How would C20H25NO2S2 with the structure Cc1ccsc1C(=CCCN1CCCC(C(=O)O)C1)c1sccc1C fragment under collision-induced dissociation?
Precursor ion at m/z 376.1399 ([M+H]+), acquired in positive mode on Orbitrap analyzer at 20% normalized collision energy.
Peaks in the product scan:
Abundant: 247.061 [C14H15S2+] / 376.140 [C20H26NO2S2+]
Less abundant: 142.086 [C7H12NO2+] / 149.042 [C9H9S+] / 278.121 [C15H20NO2S+]
Low abundance: 111.026 / 130.086 [C6H12NO2+] / 168.102
